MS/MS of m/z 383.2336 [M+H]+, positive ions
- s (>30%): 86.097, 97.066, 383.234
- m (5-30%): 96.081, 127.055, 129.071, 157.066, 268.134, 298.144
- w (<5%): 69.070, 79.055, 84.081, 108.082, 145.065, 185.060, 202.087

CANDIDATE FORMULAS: C17H36Cl2N4O (-0.8 ppm), C23H30N2O3 (+1.8 ppm), C15H35ClN6OS (-4.8 ppm), C19H36ClFO4 (-6.0 ppm); 47 CHNOPSFCl formulas within 10 ppm
FORMULA: C23H30N2O3
FRAGMENTS: 298.144 C18H20NO3+, 157.066 C11H9O+, 127.055 C10H7+, 97.066 C6H9O+, 86.097 C5H12N+
NEUTRAL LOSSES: C5H11N (piperidine) to 298.144
SMILES: O=C(COc1ccc2ccccc2c1)NCC1(N2CCCCC2)CCOCC1
INSTRUMENT: Bruker timsTOF Pro 2
COLLISION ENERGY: stepped 20/40/60 eV
CCS: 188.9
